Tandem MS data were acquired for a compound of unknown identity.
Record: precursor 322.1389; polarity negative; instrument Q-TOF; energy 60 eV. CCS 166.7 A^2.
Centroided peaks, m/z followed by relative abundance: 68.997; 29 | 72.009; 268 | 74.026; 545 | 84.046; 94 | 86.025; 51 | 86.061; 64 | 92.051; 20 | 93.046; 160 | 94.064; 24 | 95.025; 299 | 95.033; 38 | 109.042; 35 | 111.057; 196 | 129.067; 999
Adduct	[M-H]-
Formula	C13H20F3N3O3
Name	N4-(1-cyclopentyl-2,2,2-trifluoroethyl)morpholine-2,4-dicarboxamide
Smiles	NC(=O)C1CN(C(=O)NC(C2CCCC2)C(F)(F)F)CCO1
